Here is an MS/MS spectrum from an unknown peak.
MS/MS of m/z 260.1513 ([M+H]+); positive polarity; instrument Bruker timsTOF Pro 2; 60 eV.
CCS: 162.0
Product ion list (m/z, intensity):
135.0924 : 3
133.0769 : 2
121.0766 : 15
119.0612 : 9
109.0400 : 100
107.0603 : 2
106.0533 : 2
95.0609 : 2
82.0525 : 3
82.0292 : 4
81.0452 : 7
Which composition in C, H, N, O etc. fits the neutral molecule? C13H17N5O. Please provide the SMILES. Cn1cc(C(=O)NCC2CCc3nccn3C2)cn1.
